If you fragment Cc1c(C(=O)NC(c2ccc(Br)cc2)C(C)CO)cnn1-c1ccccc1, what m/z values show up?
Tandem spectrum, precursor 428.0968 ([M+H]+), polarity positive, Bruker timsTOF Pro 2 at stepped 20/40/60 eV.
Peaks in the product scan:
intense: m/z 202.0982,185.0716,168.9653
moderate: m/z 428.0979,208.9971,159.0925,130.0760
